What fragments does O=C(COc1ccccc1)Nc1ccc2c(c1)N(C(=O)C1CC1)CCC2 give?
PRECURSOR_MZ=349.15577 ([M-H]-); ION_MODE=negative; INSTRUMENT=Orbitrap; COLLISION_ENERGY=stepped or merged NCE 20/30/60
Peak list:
Tall: [93.03389 [C6H5O-]; 291.14949 [C19H19N2O-]; 349.15501 [C21H21N2O3-]]
Medium: [216.10206; 223.12302 [C15H15N2-]]
Short: [148.07588 [C9H10NO-]; 263.11768 [C17H15N2O-]]
